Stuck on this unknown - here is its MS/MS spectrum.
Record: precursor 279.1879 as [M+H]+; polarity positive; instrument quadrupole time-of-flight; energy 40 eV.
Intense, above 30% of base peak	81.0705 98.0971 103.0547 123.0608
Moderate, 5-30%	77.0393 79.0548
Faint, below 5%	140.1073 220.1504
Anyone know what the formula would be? C16H23FN2O
Annotated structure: CC(=O)NC1CCC(NCCc2ccc(F)cc2)CC1
